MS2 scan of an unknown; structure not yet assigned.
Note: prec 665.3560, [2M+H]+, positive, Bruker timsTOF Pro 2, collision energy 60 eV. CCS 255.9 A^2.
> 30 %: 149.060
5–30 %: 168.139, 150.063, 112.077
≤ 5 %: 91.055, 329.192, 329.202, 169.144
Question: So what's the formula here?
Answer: C18H24N2O4
Question: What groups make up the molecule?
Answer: amide; lactam; methoxy; benzene ring
Question: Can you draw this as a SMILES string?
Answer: COc1cccc(C(=O)NC2CCC(=O)NC2C2CCCO2)c1C
